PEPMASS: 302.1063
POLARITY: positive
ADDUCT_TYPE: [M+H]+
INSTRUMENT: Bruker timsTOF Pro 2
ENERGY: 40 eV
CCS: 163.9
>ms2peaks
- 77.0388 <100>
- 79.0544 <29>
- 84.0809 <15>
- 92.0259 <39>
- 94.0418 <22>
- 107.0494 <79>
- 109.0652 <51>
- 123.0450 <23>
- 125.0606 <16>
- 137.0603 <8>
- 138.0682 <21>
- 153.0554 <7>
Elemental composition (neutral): C13H19NO5S
Report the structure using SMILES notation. O(C)c1ccc(OC)cc1S(=O)(=O)NCC1CCCO1
Give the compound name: 2,5-dimethoxy-N-[(oxolan-2-yl)methyl]benzene-1-sulfonamide
